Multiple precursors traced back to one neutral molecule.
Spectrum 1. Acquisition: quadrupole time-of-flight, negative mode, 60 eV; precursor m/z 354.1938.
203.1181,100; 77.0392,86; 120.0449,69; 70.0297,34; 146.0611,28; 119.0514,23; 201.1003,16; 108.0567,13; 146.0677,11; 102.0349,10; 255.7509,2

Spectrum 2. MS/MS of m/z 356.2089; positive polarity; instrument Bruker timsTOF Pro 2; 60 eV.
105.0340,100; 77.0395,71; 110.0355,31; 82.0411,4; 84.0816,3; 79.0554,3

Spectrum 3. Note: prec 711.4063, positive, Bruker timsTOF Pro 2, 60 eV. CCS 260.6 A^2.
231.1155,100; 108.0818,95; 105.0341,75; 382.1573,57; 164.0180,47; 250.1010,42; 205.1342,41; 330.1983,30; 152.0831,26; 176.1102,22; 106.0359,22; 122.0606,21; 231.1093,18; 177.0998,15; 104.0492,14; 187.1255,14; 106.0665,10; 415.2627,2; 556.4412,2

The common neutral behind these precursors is 355.2011 from 354.1938 as [M-H]-; 355.2016 from 356.2089 as [M+H]+; 355.1995 from 711.4063 as [2M+H]+.
1. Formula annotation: C19H25N5O2
2. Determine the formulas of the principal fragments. from the [M+H]+ precursor, 110.0355 C4H4N3O+; 105.0340 C7H5O+; 84.0816 C5H10N+; 82.0411 C3H4N3+; 77.0395 C6H5+
3. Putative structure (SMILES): CC(C)n1cc(NC(=O)N2CCC(NC(=O)c3ccccc3)CC2)cn1
